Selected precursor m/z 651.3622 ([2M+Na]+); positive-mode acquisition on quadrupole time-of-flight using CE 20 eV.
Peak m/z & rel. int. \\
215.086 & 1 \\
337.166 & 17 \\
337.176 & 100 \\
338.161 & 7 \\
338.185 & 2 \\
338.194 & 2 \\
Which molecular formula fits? C16H22N6O. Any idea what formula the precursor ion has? C32H44N12NaO2+.
